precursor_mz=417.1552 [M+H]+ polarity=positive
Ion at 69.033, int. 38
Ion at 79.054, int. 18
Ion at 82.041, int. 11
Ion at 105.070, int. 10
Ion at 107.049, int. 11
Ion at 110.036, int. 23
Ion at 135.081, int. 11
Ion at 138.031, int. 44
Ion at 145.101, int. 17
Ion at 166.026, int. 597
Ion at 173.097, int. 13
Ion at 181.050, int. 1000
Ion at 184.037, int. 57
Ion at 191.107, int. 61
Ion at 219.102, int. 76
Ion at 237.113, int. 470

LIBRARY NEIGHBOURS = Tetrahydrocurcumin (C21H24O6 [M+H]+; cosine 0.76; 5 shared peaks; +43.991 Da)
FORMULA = C22H24O8
PRECURSOR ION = C22H25O8+
SMILES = C12=C(COC(C=CC)=C1)C(=O)C(C)(O)C(OC(=O)c1c(O)cc(OC)c(O)c1C)C2
INSTRUMENT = Orbitrap ID-X
COLLISION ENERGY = merged NCE 15/20/60
